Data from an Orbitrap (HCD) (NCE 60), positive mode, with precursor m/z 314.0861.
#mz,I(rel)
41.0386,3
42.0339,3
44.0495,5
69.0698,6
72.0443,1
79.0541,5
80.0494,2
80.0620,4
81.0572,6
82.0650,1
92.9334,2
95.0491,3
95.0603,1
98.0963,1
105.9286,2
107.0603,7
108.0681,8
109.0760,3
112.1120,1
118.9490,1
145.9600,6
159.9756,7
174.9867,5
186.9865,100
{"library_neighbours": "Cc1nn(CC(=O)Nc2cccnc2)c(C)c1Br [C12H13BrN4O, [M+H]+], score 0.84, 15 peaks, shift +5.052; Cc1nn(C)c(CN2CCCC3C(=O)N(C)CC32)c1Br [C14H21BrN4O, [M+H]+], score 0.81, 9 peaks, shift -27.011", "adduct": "[M+H]+", "formula": "C13H20BrN3O", "fragments": "186.9865 C6H8BrN2+; 108.0681 C6H8N2+; 107.0603 C6H7N2+; 81.0572 C5H7N+; 69.0698 C5H9+", "groups": "amide; pyrazole; aryl bromide", "smiles": "Cc1nn(CC(=O)N(C)C2CCCC2)c(C)c1Br"}
